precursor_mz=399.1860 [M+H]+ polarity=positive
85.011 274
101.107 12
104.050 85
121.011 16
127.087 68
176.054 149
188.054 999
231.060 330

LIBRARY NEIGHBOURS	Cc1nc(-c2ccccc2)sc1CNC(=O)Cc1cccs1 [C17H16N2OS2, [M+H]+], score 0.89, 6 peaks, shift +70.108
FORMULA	C21H26N4O2S
FRAGMENTS	231.060 C12H11N2OS+, 188.054 C11H10NS+, 176.054 C10H10NS+
GROUPS	amide, urea, benzene ring, thiazole
SMILES	Cc1nc(-c2ccccc2)sc1CNC(=O)N1CCCN(C(=O)C2CC2)CC1
INSTRUMENT	Bruker timsTOF Pro 2
COLLISION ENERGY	60 eV
CCS	189.4
